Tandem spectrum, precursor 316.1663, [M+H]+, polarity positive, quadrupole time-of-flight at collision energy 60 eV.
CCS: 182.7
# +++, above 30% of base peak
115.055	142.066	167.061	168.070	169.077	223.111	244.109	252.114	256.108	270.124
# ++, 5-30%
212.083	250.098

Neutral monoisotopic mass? 315.1583. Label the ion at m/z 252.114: C15H14N3O+. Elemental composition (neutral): C17H21N3O3. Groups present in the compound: alcohol, aniline nitrogen, benzene ring, piperidine, pyrimidine. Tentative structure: c1(-c2cnc(N3CCCC(O)C3)nc2)ccc(CO)c(CO)c1.
